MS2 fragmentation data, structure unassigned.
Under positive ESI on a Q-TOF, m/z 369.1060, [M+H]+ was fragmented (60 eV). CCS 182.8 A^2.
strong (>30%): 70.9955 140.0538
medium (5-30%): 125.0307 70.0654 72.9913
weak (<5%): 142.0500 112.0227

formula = C15H20N4O3S2
groups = sulfonamide; thiazole; pyrimidine
smiles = CCCc1nc(Cn2cnc3c(c2=O)CCN(S(C)(=O)=O)C3)cs1
